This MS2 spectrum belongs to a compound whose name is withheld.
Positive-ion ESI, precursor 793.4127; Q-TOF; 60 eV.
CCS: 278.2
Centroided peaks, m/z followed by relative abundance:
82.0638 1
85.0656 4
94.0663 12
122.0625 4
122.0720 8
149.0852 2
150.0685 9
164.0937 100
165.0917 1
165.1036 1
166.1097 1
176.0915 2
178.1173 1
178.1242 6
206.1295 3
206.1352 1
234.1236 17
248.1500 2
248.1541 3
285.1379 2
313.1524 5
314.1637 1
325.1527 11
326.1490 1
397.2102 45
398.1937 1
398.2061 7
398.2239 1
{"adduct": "[2M+H]+", "neutral_mass": "396.2022", "precursor_ion": "C38H49N16O4+", "fragments": "397.2102 C19H25N8O2+; 325.1527 C15H17N8O+; 313.1524 C14H17N8O+; 164.0937 C7H10N5+; 122.0720 C6H8N3+; 85.0656 C5H9O+", "formula": "C19H24N8O2", "rdbe": "12", "groups": "aniline nitrogen", "smiles": "CCNc1cnc(-c2noc(C3CCc4nnn(C5CCOCC5)c4C3)n2)cn1"}
